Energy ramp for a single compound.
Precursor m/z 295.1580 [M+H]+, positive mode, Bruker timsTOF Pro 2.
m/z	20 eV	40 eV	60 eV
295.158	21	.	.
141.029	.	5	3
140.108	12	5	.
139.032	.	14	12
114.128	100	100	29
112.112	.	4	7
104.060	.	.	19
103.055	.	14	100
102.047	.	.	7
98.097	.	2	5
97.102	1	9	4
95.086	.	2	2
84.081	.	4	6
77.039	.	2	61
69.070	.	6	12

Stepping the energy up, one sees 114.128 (C7H16N+) lose its lead to 103.055 (C8H7+).
Assign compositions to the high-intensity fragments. 140.108 C8H14NO+, 139.032 C8H8Cl+, 114.128 C7H16N+, 103.055 C8H7+, 77.039 C6H5+, 69.070 C5H9+
State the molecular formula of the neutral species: C16H23ClN2O
Enter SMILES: CC1CCN(C(=O)NCCc2cccc(Cl)c2)C(C)C1
